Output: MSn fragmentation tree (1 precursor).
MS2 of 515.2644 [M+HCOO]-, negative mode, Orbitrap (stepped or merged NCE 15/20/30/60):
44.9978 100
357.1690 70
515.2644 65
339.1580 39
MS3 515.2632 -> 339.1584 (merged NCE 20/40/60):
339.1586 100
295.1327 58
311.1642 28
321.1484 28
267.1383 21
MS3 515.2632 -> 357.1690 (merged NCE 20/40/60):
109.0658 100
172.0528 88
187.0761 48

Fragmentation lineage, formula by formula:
C29H39O8- -(C8H16O4)-> C21H23O4-
C29H39O8- -(C8H14O3)-> C21H25O5-
Q: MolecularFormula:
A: C28H38O6
Q: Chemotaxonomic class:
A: Lipids and lipid-like molecules > Steroids and steroid derivatives > Hydroxysteroids
Q: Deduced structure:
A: CC12C=CC(=O)C=C1CCC1C2C(O)CC2(C)C1CC1OC(C3CCCCC3)OC12C(=O)CO
Q: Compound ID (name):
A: Desisobutyrylciclesonide
